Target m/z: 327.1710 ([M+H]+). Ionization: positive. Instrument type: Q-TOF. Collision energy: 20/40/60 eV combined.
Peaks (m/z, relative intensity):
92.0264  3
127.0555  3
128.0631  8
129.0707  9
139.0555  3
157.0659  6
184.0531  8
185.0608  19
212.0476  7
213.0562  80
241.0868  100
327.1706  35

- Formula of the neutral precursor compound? C19H22N2O3
- Identify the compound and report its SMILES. NC1CCN(C(=O)c2ccccc2Oc2ccccc2OCC)C1
- Which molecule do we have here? 1-[2-(2-ethoxyphenoxy)benzoyl]pyrrolidin-3-amine
